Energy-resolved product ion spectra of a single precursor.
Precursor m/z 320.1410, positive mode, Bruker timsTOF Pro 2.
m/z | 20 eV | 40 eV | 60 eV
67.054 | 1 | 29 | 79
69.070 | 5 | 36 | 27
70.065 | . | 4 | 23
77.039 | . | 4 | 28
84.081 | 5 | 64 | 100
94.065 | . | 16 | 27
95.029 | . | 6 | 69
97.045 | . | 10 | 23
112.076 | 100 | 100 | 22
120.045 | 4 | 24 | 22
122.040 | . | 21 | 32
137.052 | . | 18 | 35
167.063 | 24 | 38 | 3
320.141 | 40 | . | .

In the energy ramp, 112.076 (C6H10NO+) starts as the base peak and 84.081 (C5H10N+) ends as it.
ADDUCT: [M+H]+
FRAGMENTS: 167.063 C8H8FN2O+; 112.076 C6H10NO+; 97.045 C6H6F+; 95.029 C6H4F+; 94.065 C6H8N+; 84.081 C5H10N+; 77.039 C6H5+; 70.065 C4H8N+
FORMULA: C16H18FN3O3
SMILES: O=C1CCCCC(Cc2nc(COc3ccccc3F)no2)N1
